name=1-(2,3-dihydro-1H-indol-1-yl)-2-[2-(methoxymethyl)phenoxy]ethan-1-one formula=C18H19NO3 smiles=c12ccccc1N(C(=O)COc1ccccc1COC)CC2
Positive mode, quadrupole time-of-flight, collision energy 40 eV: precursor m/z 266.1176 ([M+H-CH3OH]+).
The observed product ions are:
77.0398; 2 = C6H5+ / 79.0555; 3 = C6H7+ / 91.0554; 21 = C7H7+ / 103.0552; 3 = C8H7+ / 105.0711; 11 = C8H9+ / 107.0503; 4 = C7H7O+ / 115.0553; 5 = C9H7+ / 117.0586; 23 = C8H7N+ / 121.0659; 3 = C8H9O+ / 130.0661; 12 = C9H8N+ / 132.0814; 100 = C9H10N+ / 160.0766; 5 = C10H10NO+
Collision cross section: 159.6
